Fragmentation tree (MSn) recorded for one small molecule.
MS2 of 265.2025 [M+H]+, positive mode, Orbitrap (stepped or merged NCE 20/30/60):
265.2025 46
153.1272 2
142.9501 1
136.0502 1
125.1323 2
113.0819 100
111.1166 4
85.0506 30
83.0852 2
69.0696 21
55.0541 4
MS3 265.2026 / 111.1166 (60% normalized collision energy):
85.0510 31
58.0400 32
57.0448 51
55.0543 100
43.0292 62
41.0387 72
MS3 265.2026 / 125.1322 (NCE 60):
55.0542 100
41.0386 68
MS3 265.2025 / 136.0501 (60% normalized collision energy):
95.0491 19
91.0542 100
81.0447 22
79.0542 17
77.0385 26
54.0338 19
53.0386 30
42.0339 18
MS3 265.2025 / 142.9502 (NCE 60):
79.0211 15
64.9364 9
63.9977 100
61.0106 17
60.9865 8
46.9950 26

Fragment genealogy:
C14H25N4O+, minus C6H10N4O gives C8H15+
C14H25N4O+, minus C5H8N4O gives C9H17+
C14H25N4O+, minus C8H19N gives C6H6N3O+
1. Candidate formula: C14H24N4O
2. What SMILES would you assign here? CCn1cnnc1NC(=O)CC1CCCCC1(C)C
